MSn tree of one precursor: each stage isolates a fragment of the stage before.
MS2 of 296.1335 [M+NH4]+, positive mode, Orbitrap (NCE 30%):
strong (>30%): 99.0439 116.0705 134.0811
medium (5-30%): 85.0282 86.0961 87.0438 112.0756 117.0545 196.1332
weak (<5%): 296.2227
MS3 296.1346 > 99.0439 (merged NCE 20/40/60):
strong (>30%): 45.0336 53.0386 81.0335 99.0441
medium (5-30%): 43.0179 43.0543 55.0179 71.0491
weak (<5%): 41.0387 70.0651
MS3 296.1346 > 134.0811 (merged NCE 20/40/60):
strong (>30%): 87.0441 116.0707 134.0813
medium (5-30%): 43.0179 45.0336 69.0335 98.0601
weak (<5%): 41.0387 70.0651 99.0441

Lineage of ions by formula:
C11H22NO8+ -(C6H15NO6)-> C5H7O2+
Formula	C11H18O8
Class	Lipids and lipid-like molecules / Saccharolipids
Name	Securiterpenoside
Smiles	C=C(CCOC1OC(CO)C(O)C(O)C1O)C(=O)O
